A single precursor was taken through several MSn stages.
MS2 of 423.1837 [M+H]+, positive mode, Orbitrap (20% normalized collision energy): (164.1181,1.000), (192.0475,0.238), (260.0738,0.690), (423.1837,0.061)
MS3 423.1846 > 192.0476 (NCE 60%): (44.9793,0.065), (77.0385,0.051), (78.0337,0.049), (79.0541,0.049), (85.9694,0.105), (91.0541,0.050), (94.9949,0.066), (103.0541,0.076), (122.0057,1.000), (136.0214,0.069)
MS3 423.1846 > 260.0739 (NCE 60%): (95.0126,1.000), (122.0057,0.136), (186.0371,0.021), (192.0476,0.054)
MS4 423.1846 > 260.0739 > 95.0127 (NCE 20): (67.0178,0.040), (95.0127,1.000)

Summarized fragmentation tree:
C23H27N4O2S+ -(C13H17N3O)-> C10H10NOS+
C23H27N4O2S+ -(C9H13N3)-> C14H14NO2S+ -(C9H11NS)-> C5H3O2+
1. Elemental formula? C23H26N4O2S
2. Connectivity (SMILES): O=C(Nc1sc2c(c1CN1CCN(c3ccccn3)CC1)CCCC2)c1ccco1
